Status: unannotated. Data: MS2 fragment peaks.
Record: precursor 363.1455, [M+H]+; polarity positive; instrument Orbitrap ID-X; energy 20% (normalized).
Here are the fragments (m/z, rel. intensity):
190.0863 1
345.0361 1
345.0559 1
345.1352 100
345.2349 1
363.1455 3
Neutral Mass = 362.1390
Fragments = 345.1352 C17H18FN4O3+
Formula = C17H19FN4O4
Smiles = CC(C)(O)c1ncc(-c2cc([N+](=O)[O-])c(N)c(C3CCCO3)c2F)cn1
